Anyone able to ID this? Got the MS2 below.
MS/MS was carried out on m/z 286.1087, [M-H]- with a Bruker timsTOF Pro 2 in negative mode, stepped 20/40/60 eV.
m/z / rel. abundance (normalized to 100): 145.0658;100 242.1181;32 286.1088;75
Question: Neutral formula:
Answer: C16H17NO4
Question: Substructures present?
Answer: lactone, amide, benzene ring, furan
Question: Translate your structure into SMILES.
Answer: CCc1ccc2occ(C(=O)NC3CC(C)OC3=O)c2c1
